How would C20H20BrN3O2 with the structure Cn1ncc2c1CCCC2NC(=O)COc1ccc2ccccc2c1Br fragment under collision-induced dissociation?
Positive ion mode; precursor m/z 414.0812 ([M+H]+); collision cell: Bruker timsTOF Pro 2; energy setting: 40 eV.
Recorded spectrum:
strong (>30%): 135.092
medium (5-30%): 133.077 134.085 150.104
weak (<5%): 178.099 414.077
